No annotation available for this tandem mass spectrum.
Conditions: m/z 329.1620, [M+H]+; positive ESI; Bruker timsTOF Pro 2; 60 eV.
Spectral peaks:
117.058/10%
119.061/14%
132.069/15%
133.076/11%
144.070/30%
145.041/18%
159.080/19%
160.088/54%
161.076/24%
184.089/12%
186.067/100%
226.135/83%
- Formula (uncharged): C17H20N4O3
- Structure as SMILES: COC(=O)NC1(C(=O)Nc2ccc(-c3ncc[nH]3)cc2)CCCC1
- Exam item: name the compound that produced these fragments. methyl N-(1-{[4-(1H-imidazol-2-yl)phenyl]carbamoyl}cyclopentyl)carbamate
